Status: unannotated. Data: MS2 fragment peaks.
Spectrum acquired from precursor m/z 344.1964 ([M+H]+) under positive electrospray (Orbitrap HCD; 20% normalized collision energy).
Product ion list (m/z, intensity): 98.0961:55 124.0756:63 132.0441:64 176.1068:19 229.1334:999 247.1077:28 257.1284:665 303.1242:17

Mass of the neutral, [M+H]+ basis: 344.1964 - 1.0073 = 343.1891 Da
Got 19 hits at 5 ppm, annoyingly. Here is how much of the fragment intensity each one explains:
C19H25N3O3 -1.4 ppm, 99%
C13H26N7O2P +1.6 ppm, 98%
C12H22FN9O2 +3.1 ppm, 98%
Result: C19H25N3O3 (-1.4 ppm, RDBE 9). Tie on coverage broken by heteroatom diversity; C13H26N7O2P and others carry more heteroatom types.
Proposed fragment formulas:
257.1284 C15H17N2O2+, loss of morpholine (C4H9NO)
229.1334 C14H17N2O+, loss of C5H9NO2
132.0441 C8H6NO+, loss of C11H20N2O2
124.0756 C7H10NO+, loss of C12H16N2O2
98.0961 C6H12N+, loss of C13H14N2O3
Fragment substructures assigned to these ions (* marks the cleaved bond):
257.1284 *C(=O)C(NC(=O)N1CCCC2CC21)c1ccccc1
229.1334 *C(NC(=O)N1CCCC2CC21)c1ccccc1
124.0756 *C(=O)N1CCCC2CC21
98.0961 *N1CCCC2CC21
Formula C19H25N3O3 - structure O=C(C(NC(=O)N1CCCC2CC21)c1ccccc1)N1CCOCC1.
